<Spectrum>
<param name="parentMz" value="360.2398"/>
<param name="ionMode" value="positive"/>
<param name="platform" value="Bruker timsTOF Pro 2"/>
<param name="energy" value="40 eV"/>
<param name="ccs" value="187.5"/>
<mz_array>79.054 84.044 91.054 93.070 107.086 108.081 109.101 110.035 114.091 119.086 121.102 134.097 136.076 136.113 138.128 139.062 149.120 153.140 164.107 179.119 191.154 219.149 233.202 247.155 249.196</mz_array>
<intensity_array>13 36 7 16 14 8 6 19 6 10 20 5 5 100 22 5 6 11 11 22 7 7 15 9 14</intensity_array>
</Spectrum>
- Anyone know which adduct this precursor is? [M+H]+
- Annotated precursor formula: C19H30N5O2+
- Major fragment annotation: 138.128 C9H16N+; 136.113 C9H14N+; 84.044 C4H6NO+
- Which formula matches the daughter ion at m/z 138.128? C9H16N+
- Molecular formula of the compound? C19H29N5O2
- RDBE: 8
- Structure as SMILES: Cc1n[nH]nc1C(=O)N1CCC2(CCCC2NC(=O)CC2CC2C)CC1
